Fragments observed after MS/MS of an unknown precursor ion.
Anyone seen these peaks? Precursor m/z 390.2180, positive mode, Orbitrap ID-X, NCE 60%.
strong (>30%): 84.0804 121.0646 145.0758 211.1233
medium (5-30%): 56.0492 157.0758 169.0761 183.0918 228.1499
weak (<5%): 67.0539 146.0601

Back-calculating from [M+H]+, 390.2180 - 1.0073 yields a neutral mass of 389.2107 Da.
32 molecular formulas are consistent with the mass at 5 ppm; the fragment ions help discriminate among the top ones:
C15H29FN7O2P +0.7 ppm, 85%
C24H27N3O2 +1.0 ppm, 100%
C21H28FN3O3 -1.9 ppm, 100%
C17H24FN9O +5.0 ppm, 100%
Result: C24H27N3O2 (+1.0 ppm, RDBE 13). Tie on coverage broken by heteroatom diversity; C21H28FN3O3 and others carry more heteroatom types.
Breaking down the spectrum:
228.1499 C14H18N3+, loss of C10H10O2
211.1233 C14H15N2+, loss of C10H13NO2
183.0918 C12H11N2+, loss of C12H17NO2
169.0761 C11H9N2+, loss of C13H19NO2
157.0758 C10H9N2+, loss of C14H19NO2
145.0758 C9H9N2+, loss of C15H19NO2
121.0646 C8H9O+, loss of C16H19N3O; methoxybenzyl
84.0804 C5H10N+, loss of C19H18N2O2; tetrahydropyridinium (piperidine type)
56.0492 C3H6N+, loss of C21H22N2O2
Which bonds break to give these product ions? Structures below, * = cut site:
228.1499 *N(c1nccc2ccccc12)C1CCCNC1
145.0758 *N(*)c1nccc2ccccc12
121.0646 *Cc1ccc(OC)cc1
84.0804 *C1CCCNC1
Confirmed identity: R-IMPP, C24H27N3O2, COc1ccc(CCC(=O)N(c2nccc3ccccc23)C2CCCNC2)cc1
